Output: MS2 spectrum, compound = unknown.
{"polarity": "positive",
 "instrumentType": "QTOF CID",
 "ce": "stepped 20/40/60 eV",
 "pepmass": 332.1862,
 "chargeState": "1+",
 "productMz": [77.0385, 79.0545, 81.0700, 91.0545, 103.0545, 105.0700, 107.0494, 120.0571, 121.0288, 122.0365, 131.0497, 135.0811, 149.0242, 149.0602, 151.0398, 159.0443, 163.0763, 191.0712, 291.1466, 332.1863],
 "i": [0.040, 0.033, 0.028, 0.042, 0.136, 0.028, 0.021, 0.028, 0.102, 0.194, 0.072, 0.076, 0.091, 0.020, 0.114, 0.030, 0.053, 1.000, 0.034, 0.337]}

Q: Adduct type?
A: [M+H]+
Q: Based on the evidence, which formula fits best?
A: C19H25NO4
Q: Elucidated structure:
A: C=CCOc1ccc(C(=O)N2CCOC(C3CCC3)C2)cc1OC
